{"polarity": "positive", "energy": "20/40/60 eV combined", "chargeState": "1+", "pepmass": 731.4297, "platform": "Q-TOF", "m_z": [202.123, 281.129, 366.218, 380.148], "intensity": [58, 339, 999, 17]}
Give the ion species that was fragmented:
[2M+H]+
What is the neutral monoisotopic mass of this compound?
365.2103
What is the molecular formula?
C22H27N3O2
Peak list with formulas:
366.218 C22H28N3O2+, 281.129 C17H17N2O2+, 202.123 C13H16NO+
Notes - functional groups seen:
amide; aniline nitrogen; benzene ring; piperidine
Elucidated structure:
CN(C)c1cccc(C(=O)NCc2ccc(C(=O)N3CCCCC3)cc2)c1
